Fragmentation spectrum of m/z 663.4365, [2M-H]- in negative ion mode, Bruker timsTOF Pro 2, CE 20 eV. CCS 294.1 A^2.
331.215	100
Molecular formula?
C18H28N4O2
